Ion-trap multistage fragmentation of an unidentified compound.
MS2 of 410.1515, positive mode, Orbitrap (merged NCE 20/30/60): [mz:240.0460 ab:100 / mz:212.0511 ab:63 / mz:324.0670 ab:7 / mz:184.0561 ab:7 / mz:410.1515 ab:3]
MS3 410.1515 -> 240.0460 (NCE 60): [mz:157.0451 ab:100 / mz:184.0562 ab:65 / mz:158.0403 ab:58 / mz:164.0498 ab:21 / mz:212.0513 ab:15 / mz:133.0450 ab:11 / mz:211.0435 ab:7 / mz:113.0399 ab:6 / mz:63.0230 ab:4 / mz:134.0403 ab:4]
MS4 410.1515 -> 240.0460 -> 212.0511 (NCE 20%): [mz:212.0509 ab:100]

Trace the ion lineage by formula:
C22H21FN3O4+ -(C8H14N2O2)-> C14H7FNO2+ -(CO)-> C13H7FNO+
ADDUCT	[M+H]+
FORMULA	C22H20FN3O4
SMILES	O=C(c1ccc(-c2nc3ccc(F)cc3o2)cc1)N1CCN(C(=O)C2(O)CC2)CC1
